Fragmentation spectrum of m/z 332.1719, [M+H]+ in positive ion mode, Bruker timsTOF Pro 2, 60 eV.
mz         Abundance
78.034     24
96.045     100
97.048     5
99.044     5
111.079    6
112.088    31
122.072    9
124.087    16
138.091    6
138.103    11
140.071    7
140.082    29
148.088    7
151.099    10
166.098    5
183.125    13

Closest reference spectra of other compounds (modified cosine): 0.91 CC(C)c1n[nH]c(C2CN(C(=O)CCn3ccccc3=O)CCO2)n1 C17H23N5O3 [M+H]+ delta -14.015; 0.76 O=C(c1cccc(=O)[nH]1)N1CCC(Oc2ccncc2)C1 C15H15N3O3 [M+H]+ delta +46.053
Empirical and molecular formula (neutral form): C16H21N5O3
What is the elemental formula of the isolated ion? C16H22N5O3+
Structure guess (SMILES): CCc1n[nH]c(C2CN(C(=O)CCn3ccccc3=O)CCO2)n1
What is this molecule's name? 1-{3-[2-(3-ethyl-1H-1,2,4-triazol-5-yl)morpholin-4-yl]-3-oxopropyl}-1,2-dihydropyridin-2-one
